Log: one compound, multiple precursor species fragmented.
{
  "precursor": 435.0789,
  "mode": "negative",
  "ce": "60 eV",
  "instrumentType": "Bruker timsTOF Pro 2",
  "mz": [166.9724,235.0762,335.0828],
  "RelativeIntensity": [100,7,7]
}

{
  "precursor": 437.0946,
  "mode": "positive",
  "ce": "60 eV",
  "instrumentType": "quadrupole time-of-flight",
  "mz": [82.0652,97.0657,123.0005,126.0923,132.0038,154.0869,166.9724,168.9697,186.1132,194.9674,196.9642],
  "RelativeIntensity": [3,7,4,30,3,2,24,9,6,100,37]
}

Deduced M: 436.0862 from 435.0789 as [M-H]-, 436.0873 from 437.0946 as [M+H]+.
Which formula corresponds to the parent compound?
C20H21ClN2O5S
Which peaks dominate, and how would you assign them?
from the [M-H]- precursor, 166.9724 C8H4ClS-
Structure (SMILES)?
COC(=O)C12CCOCC1CN(C(=O)CNC(=O)c1sc3ccccc3c1Cl)C2
